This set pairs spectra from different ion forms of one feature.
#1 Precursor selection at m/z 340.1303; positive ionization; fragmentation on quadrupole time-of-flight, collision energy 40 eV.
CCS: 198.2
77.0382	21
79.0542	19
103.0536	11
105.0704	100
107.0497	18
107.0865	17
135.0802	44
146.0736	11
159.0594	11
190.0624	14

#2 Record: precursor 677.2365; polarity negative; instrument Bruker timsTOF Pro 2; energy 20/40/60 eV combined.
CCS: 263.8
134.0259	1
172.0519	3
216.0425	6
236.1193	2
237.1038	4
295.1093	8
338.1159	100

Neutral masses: 339.1230 from 340.1303 as [M+H]+; 339.1219 from 677.2365 as [2M-H]-.
- Which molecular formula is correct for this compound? C18H17N3O4
- What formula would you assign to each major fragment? from the [M+H]+ precursor, 135.0802 C9H11O+; 107.0497 C7H7O+; 105.0704 C8H9+; 79.0542 C6H7+; 77.0382 C6H5+
- SMILES: c1(NC(=O)COc2cc(C)ccc2C)cccc(-c2noc(=O)[nH]2)c1
